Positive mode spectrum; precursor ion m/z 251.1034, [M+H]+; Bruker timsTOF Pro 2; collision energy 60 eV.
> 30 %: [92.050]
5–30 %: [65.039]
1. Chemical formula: C12H14N2O4
2. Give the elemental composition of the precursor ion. C12H15N2O4+
3. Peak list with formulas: 92.050 C6H6N+
4. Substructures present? carboxylic acid, amide, pyridine, morpholine
5. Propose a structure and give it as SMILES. Cc1cccnc1C(=O)N1CCOC(C(=O)O)C1
